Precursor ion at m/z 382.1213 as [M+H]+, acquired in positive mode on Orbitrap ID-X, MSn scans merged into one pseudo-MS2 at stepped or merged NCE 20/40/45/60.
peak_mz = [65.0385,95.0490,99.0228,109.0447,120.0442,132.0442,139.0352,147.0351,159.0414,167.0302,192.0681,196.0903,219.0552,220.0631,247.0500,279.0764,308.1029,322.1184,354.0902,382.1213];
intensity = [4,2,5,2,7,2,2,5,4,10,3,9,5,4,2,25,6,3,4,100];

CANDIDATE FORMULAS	C15H20ClN7OS (+0.4 ppm), C14H20N7O2PS (+0.9 ppm), C20H19N3O3S (-1.8 ppm), C13H24F4NO3PS (-2.7 ppm); 66 CHNOPSFCl formulas within 5 ppm
FORMULA	C20H19N3O3S
NEUTRAL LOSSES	C2H4 (ethylene) to 354.0902
SMILES	COC(=O)c1ccc2c(=O)n(-c3ccccc3)c(N3CCSCC3)nc2c1
